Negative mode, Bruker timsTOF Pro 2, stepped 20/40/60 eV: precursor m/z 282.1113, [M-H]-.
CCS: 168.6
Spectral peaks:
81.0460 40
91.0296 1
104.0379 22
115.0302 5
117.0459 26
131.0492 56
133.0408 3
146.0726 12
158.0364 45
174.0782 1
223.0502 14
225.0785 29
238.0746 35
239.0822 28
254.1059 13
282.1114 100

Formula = C13H13N7O
Smiles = Cn1cc(C(=O)Nc2cccc(-c3nnnn3C)c2)cn1
